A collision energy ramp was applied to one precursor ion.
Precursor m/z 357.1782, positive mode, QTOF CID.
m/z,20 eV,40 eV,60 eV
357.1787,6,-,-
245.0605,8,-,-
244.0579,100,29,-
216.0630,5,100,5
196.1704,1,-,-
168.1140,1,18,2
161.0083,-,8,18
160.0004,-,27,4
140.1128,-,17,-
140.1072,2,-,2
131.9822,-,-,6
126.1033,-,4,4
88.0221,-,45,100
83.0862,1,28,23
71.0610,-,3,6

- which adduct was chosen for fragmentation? [M+H]+
- Suggest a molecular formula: C16H28N4OS2
- Any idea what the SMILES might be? CC(C)C(Sc1nnc(N(C)C)s1)C(=O)N(C)C1CCCCC1
